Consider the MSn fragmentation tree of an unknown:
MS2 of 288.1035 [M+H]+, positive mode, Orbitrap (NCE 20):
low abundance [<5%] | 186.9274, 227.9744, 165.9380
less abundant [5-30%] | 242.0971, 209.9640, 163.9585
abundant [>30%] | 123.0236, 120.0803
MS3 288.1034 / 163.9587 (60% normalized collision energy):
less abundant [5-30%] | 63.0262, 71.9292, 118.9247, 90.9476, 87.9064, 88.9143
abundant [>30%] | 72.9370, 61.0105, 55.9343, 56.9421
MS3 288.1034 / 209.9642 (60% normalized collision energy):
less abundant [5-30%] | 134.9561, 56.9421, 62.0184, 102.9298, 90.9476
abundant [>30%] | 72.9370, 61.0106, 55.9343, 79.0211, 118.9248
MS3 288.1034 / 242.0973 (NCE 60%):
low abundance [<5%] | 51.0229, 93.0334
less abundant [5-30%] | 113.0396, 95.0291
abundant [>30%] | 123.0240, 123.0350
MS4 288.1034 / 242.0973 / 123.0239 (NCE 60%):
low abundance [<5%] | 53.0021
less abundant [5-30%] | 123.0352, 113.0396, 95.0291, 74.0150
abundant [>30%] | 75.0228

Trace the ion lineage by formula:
C16H15FNO3+, minus CH2O2 gives C15H13FNO+, minus C8H9N gives C7H4FO+
Q: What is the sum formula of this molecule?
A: C16H14FNO3
Q: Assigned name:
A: 2-[(4-fluorophenyl)formamido]-3-phenylpropanoic acid
Q: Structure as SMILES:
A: O=C(NC(Cc1ccccc1)C(=O)O)c1ccc(F)cc1
